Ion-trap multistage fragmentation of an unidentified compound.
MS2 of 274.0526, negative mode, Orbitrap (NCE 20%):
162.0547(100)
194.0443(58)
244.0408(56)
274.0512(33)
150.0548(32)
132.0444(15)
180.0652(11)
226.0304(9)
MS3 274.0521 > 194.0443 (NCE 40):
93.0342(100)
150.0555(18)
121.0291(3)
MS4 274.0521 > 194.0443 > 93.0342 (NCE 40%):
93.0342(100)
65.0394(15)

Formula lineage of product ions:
C11H10F2NO5- -(C2H2F2O)-> C9H8NO4- -(C3H3NO3)-> C6H5O-
Adduct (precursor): [M-H]-
Determine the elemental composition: C11H11F2NO5
Canonical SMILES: O=C(NC(CO)C(=O)O)c1ccccc1OC(F)F
